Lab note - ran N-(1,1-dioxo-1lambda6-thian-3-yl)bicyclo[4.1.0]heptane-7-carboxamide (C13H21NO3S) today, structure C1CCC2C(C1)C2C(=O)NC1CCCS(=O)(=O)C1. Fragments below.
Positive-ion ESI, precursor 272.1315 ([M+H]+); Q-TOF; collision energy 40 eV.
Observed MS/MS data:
77.0389 11% = C6H5+
79.0547 32% = C6H7+
81.0339 24% = C5H5O+
81.0709 9% = C6H9+
93.0704 13% = C7H9+
95.0860 100% = C7H11+
105.0700 6% = C8H9+
123.0812 92% = C8H11O+
